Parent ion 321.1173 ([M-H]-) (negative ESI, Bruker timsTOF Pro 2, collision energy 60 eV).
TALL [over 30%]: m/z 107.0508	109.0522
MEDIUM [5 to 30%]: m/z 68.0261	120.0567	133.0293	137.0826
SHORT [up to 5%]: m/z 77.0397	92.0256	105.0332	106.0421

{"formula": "C15H16F2N4O2", "smiles": "O=C(Cc1ccccc1OC(F)F)NC1(c2nnc[nH]2)CCC1"}
